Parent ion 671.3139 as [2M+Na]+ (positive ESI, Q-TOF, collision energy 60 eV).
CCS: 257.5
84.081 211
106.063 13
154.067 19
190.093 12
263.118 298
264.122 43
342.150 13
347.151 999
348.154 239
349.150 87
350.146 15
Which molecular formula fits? C15H24N4O2S
Fragment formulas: 84.081 C5H10N+
Structure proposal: CSC1CCCC1NC(=O)NC1(c2noc(C)n2)CCCC1
